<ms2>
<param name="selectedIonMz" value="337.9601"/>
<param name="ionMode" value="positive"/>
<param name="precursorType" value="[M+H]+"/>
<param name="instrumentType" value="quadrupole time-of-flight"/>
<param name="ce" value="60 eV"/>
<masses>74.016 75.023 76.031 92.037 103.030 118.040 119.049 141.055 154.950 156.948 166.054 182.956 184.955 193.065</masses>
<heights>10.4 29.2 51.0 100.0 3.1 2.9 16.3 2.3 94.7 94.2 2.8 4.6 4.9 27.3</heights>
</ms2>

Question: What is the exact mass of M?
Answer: 336.9521
Question: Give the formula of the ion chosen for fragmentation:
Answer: C12H9BrN3O2S+
Question: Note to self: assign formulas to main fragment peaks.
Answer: 154.950 C6H4Br+; 103.030 C6H3N2+; 92.037 C5H4N2+; 76.031 C6H4+; 75.023 C6H3+; 74.016 C6H2+
Question: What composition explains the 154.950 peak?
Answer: C6H4Br+
Question: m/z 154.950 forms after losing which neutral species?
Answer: C6H5N3O2S
Question: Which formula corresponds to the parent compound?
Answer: C12H8BrN3O2S
Question: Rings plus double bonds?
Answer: 10
Question: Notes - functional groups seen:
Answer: aniline nitrogen, nitrile, sulfonamide, benzene ring, pyridine, aryl bromide
Question: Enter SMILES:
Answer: N#Cc1ccnc(NS(=O)(=O)c2ccccc2Br)c1
